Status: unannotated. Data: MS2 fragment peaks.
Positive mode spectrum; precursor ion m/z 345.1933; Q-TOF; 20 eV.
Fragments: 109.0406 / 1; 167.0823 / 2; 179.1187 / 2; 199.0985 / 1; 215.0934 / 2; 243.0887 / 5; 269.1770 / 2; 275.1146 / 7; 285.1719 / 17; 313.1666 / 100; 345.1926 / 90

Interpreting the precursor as [M+H]+ gives M = 345.1933 - 1.0073, i.e. 344.1860 Da.
Candidate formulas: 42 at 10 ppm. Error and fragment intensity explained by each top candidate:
C16H29N2O4P -1.4 ppm, 100%
C17H29ClN2O3 -1.9 ppm, 100%
C18H24N4O3 +3.4 ppm, 100%
Candidate C18H24N4O3 preferred (+3.4 ppm, RDBE 9); candidates such as C16H29N2O4P achieve the same coverage only with more heteroatom kinds.
Taking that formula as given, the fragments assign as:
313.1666 C17H21N4O2+, loss of methanol (CH4O)
285.1719 C16H21N4O+, loss of C2H4O2
275.1146 C13H15N4O3+, loss of C5H10
243.0887 C12H11N4O2+, loss of C6H14O
Explained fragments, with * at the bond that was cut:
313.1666 *C(=O)C(NC(=O)c1cnn(C(CC)CC)c1C)c1cccnc1
285.1719 *C(NC(=O)c1cnn(C(CC)CC)c1C)c1cccnc1
275.1146 *n1ncc(C(=O)NC(C(=O)OC)c2cccnc2)c1C
243.0887 *C(=O)C(NC(=O)c1cnn(*)c1C)c1cccnc1
The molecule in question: methyl 2-{[5-methyl-1-(pentan-3-yl)-1H-pyrazol-4-yl]formamido}-2-(pyridin-3-yl)acetate (C18H24N4O3), SMILES CCC(CC)n1ncc(C(=O)NC(C(=O)OC)c2cccnc2)c1C.
